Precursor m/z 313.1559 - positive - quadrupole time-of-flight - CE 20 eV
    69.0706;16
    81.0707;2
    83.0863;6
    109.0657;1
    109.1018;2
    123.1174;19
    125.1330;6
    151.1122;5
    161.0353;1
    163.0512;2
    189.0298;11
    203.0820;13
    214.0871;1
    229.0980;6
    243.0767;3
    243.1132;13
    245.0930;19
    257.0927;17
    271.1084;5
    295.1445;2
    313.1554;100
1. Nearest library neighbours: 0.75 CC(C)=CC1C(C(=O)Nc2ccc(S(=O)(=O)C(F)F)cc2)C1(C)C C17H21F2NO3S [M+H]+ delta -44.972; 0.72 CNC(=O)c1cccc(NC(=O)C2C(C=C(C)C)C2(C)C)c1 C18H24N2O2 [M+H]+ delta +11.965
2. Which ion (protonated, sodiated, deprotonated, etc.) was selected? [M+H]+
3. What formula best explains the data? C18H20N2O3
4. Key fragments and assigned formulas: 257.0927 C14H13N2O3+, 245.0930 C13H13N2O3+, 243.1132 C14H15N2O2+, 203.0820 C11H11N2O2+, 189.0298 C9H5N2O3+, 125.1330 C9H17+, 123.1174 C9H15+, 69.0706 C5H9+
5. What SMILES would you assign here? CC(C)=CC1C(C(=O)Nc2ccc3c(c2)C(=O)NC3=O)C1(C)C
6. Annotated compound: N-(1,3-dioxo-2,3-dihydro-1H-isoindol-5-yl)-2,2-dimethyl-3-(2-methylprop-1-en-1-yl)cyclopropane-1-carboxamide
